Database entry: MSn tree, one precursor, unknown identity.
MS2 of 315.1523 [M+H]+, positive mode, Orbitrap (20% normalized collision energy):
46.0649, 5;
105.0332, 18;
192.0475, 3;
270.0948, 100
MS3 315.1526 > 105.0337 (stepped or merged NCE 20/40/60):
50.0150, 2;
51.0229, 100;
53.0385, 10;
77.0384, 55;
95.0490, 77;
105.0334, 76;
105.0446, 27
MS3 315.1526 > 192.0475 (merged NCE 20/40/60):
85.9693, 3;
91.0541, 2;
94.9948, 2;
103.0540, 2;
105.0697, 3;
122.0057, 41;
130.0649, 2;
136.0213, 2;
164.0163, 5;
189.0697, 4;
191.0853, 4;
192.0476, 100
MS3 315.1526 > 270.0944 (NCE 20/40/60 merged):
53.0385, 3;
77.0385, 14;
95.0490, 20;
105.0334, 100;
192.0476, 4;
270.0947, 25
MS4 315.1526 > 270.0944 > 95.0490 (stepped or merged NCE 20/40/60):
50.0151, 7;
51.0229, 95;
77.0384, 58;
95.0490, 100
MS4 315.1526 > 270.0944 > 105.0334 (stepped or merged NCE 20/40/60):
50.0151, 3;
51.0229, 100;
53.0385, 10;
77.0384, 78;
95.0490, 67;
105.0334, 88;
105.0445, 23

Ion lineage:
C18H23N2OS+ -(C11H18N2S)-> C7H5O+
C18H23N2OS+ -(C8H13N)-> C10H10NOS+
C18H23N2OS+ -(C2H7N)-> C16H16NOS+ -(C9H11NS)-> C7H5O+
formula	C18H22N2OS
smiles	CN(C)Cc1sc2c(c1NC(=O)c1ccccc1)CCCC2
